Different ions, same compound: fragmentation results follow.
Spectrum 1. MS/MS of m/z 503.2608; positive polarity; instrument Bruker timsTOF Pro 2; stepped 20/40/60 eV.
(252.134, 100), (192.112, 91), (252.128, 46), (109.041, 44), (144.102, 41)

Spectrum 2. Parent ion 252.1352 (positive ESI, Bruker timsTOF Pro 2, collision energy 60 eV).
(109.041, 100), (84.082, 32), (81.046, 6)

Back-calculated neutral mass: 251.1268 from 503.2608 as [2M+H]+; 251.1279 from 252.1352 as [M+H]+.
Q: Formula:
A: C12H17N3O3
Q: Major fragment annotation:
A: from the [2M+H]+ precursor, 252.134 C12H18N3O3+, 192.112 C10H14N3O+, 144.102 C7H14NO2+, 109.041 C5H5N2O+
Q: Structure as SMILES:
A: Cc1c[nH]nc1C(=O)N1CCCCC1CC(=O)O
